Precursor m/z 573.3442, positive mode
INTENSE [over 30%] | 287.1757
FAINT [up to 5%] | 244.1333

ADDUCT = [2M+H]+
FORMULA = C17H22N2O2
PRECURSOR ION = C34H45N4O4+
SMILES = CN1CC(C(=O)N2CCC(Cc3ccccc3)C2)CC1=O
NAME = 4-(3-benzylpyrrolidine-1-carbonyl)-1-methylpyrrolidin-2-one
INSTRUMENT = Bruker timsTOF Pro 2
COLLISION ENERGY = 20 eV
CCS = 237.9
